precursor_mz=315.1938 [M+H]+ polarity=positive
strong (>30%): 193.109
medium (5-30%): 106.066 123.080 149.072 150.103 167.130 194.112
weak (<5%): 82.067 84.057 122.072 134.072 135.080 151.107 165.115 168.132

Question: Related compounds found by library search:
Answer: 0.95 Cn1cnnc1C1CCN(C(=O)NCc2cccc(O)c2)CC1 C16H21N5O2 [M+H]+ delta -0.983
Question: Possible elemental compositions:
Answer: C13H23FN6O2 (-0.4 ppm), C15H26F4O2 (-1.2 ppm), C14H27N4O2P (-2.0 ppm), C16H22N6O (+3.2 ppm), C11H28FN4O3P (-5.7 ppm); 22 CHNOPSFCl formulas within 10 ppm
Question: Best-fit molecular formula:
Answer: C16H22N6O
Question: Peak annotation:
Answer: 193.109 C9H13N4O+; 167.130 C8H15N4+; 150.103 C8H12N3+; 149.072 C8H9N2O+; 106.066 C7H8N+
Question: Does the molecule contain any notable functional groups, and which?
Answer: urea; pyridine; piperidine
Question: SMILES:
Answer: CC(NC(=O)N1CCC(c2nncn2C)CC1)c1cccnc1
Question: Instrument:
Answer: Bruker timsTOF Pro 2
Question: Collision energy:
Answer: 40 eV
Question: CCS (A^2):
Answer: 169.4
